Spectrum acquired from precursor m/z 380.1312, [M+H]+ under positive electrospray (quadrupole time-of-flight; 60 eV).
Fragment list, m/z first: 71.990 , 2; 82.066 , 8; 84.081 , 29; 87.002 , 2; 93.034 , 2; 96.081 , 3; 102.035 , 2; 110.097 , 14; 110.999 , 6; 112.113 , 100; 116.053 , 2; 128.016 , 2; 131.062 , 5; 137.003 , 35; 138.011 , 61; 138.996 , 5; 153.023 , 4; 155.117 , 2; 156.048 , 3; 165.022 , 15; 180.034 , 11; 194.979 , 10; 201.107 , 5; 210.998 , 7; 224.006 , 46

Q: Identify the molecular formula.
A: C17H22ClN5OS
Q: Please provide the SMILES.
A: CCN1CCC(NC(=O)CSc2nnc(-c3ccc(Cl)cc3)[nH]2)CC1
